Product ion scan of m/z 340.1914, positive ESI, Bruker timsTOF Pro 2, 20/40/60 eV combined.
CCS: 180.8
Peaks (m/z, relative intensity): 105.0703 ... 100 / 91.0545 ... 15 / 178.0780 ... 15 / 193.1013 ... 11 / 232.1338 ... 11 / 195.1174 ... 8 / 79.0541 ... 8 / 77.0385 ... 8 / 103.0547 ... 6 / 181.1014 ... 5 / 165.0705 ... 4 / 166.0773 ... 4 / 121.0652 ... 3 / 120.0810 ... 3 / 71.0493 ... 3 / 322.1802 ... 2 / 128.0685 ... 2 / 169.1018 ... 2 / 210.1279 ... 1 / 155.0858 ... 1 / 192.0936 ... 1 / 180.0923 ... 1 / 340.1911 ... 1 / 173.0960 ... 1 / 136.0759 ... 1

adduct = [M+H]+
neutral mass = 339.1834
precursor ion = C21H26NO3+
fragments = 232.1338 C14H18NO2+, 195.1174 C15H15+, 193.1013 C15H13+, 178.0780 C14H10+, 105.0703 C8H9+, 91.0545 C7H7+, 79.0541 C6H7+, 77.0385 C6H5+
diagnostic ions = 91.0545 = benzyl/tropylium, 77.0385 = phenyl
formula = C21H25NO3
rdbe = 10
groups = amide, benzene ring
smiles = O=C(CC1CCCO1)NCc1cccc(COCc2ccccc2)c1
